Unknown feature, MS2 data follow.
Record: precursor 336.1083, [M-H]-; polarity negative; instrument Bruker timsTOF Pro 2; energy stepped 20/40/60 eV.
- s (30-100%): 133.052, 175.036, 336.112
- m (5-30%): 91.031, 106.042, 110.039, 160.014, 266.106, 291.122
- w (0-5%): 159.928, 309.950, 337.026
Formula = C15H14F3N5O
Name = N-{[4-methoxy-2-(trifluoromethyl)phenyl]methyl}-2-methyl-[1,2,4]triazolo[1,5-b]pyridazin-6-amine
Smiles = c1c(OC)ccc(CNc2ccc3nc(C)nn3n2)c1C(F)(F)F
